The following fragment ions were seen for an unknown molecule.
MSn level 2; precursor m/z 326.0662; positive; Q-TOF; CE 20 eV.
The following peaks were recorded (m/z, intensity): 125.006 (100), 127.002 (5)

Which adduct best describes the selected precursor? [M+H]+. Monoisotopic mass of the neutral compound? 325.0584. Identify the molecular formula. C15H13F2NO3S. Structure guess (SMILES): COC(=O)C(NC(=O)c1sccc1C)c1cc(F)ccc1F.
